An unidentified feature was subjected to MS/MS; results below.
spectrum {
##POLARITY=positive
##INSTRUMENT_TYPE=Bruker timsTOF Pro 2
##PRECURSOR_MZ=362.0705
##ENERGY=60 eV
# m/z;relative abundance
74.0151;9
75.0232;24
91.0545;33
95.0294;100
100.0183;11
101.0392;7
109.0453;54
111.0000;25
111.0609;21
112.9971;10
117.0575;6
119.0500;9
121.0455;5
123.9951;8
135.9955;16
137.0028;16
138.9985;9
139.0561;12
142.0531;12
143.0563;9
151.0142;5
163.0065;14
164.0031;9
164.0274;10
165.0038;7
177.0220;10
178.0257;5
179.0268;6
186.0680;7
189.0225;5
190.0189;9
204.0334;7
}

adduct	[M+H]+
formula	C17H13ClFN3O3
name	N-[4-(4-chlorophenyl)-1,2,5-oxadiazol-3-yl]-2-(4-fluorophenoxy)propanamide
smiles	CC(Oc1ccc(F)cc1)C(=O)Nc1nonc1-c1ccc(Cl)cc1
